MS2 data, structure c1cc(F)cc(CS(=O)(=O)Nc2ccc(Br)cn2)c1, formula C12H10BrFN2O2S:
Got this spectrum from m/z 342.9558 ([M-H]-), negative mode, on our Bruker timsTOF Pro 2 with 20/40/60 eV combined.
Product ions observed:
[78.9195,31%] [Br-] [139.0196,3%] [169.9486,29%] [C5H3BrN2-] [170.9932,4%] [233.9106,29%] [C5H3BrN2O2S-] [342.9562,100%] [C12H9BrFN2O2S-]
